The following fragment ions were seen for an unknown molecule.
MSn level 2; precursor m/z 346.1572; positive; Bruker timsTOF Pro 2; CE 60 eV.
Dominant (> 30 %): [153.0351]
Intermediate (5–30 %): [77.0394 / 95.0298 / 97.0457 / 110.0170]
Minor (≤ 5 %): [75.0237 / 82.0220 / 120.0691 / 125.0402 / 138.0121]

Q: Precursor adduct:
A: [M+H]+
Q: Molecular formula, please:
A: C18H20FN3O3
Q: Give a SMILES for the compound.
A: COc1ccc(C(=O)NCc2cccc(N3CCOCC3)n2)c(F)c1
